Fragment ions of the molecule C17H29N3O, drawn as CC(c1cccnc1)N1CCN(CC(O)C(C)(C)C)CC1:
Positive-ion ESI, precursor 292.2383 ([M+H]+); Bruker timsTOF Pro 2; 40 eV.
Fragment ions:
    77.040,3
    78.035,8
    79.056,3
    84.069,4
    84.082,2
    97.077,2
    99.093,34
    106.066,100
    108.082,11
    113.108,10
    169.170,4
    185.166,5
    187.181,9
CCS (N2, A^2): 179.8
